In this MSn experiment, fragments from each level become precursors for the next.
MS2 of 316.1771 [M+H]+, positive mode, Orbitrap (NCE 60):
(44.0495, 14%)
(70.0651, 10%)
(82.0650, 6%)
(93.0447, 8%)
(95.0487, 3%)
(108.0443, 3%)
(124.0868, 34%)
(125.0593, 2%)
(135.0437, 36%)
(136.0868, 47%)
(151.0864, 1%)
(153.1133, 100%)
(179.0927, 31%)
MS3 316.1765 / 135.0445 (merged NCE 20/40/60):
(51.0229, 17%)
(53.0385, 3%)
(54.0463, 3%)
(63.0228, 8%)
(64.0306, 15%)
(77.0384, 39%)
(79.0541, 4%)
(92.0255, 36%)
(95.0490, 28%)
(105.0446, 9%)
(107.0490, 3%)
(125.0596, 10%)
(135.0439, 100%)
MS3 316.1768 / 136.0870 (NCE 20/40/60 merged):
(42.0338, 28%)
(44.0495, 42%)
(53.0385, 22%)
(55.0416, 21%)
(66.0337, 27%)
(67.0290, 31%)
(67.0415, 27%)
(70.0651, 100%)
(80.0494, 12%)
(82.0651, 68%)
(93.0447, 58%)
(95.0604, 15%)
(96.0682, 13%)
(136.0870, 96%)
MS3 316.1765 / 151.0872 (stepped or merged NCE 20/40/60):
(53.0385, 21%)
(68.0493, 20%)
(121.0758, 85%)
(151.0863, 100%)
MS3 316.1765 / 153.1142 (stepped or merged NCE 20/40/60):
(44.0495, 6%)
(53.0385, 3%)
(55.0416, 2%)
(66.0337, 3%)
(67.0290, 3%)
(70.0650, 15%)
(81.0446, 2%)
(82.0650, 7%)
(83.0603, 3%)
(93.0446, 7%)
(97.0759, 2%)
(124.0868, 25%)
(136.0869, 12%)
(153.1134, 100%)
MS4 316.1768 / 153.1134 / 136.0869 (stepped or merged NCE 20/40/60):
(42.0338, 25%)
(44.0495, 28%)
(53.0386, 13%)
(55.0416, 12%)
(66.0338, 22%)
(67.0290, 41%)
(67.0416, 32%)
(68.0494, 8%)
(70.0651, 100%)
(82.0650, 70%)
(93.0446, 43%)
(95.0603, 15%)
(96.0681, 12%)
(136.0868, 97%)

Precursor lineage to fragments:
C16H22N5O2+, minus C8H15N5 gives C8H7O2+
C16H22N5O2+, minus C9H12N2O2 gives C7H10N3+
C16H22N5O2+, minus C8H11N3O gives C8H11N2O+
C16H22N5O2+, minus C9H9NO2 gives C7H13N4+, minus H3N gives C7H10N3+
Q: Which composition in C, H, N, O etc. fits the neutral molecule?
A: C16H21N5O2
Q: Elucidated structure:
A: CCOc1ccc(NC(=O)NCc2nccc(N(C)C)n2)cc1
